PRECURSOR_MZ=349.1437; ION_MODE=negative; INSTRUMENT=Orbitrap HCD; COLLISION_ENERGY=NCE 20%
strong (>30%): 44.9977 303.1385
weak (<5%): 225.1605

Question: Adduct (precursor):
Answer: [M+HCOO]-
Question: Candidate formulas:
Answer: C16H21ClN4 (+0.1 ppm), C13H24N2O4S (-0.6 ppm), C10H22F2N2O6 (+3.0 ppm), C14H20N6S (-5.0 ppm); 13 CHNOPSFCl formulas within 5 ppm
Question: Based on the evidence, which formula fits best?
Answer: C13H24N2O4S
Question: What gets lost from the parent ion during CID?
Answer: CH2O2 (formic acid from the adduct) to 303.1385
Question: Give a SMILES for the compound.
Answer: CC1CC(C(=O)NC2CCCN(S(C)(=O)=O)C2)CCO1
